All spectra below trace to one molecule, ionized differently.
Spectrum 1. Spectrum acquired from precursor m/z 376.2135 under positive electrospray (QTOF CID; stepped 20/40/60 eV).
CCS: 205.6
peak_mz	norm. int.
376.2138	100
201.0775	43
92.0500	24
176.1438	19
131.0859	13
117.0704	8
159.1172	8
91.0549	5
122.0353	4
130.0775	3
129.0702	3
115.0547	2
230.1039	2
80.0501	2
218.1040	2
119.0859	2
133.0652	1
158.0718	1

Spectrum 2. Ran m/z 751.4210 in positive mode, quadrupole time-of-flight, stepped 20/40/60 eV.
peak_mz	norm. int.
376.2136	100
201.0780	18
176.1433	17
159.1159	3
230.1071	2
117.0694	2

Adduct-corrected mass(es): 375.2062 from 376.2135 as [M+H]+; 375.2069 from 751.4210 as [2M+H]+.
formula: C22H25N5O
fragments: from the [2M+H]+ precursor, 376.2136 C22H26N5O+; 201.0780 C10H9N4O+; 176.1433 C12H18N+; 159.1159 C12H15+
smiles: CCc1ccc(C2CCN(C(=O)Nc3ccn(Cc4ccncc4)n3)C2)cc1
